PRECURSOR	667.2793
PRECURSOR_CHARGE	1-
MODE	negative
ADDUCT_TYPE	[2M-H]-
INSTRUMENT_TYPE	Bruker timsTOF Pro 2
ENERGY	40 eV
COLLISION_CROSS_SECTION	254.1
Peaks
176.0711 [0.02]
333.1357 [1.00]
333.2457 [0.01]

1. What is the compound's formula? C19H18N4O2
2. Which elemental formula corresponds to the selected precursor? C38H35N8O4-
3. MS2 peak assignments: 333.1357 C19H17N4O2-
4. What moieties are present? amide, phenol, benzene ring
5. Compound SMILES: Cc1ccc(C(=O)N2CCn3c(nnc3-c3ccccc3)C2)cc1O
6. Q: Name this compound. 2-methyl-5-{3-phenyl-5H,6H,7H,8H-[1,2,4]triazolo[4,3-a]pyrazine-7-carbonyl}phenol
